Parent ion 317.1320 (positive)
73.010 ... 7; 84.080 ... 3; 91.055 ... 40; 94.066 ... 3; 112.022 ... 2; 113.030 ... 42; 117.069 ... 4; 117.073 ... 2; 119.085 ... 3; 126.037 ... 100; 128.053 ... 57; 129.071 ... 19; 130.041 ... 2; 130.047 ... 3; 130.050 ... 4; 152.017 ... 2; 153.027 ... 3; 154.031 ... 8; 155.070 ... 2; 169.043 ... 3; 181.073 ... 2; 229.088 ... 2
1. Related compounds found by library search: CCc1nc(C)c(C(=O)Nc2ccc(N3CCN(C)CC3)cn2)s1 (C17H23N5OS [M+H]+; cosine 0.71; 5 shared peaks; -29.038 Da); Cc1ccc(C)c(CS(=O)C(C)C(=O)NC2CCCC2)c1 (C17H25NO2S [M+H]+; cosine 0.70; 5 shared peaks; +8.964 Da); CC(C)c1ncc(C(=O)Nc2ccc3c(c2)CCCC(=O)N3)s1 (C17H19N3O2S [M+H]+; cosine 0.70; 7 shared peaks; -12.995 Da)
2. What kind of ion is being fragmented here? [M+H-CH3OH]+
3. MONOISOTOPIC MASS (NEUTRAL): 348.1508
4. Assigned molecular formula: C18H24N2O3S
5. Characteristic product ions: 91.055 = benzyl/tropylium
6. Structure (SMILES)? COC(C)c1nc(C)c(C(=O)NC(C)C(O)Cc2ccccc2)s1
7. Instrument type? Bruker timsTOF Pro 2
8. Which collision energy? 40 eV
9. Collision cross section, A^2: 174.8
